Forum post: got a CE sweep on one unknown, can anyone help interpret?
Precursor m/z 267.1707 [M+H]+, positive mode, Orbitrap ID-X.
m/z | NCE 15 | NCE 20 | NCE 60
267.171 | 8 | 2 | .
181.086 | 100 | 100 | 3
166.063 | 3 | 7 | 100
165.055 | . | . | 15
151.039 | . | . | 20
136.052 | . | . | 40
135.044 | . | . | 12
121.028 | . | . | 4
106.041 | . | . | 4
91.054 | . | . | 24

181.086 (C10H13O3+) is most intense at low collision energy but is overtaken by 166.063 (C9H10O3+) at high collision energy.
formula	C14H22N2O3
smiles	C1CNCCN1Cc1ccc(OC)c(OC)c1OC
name	Trimetazidine
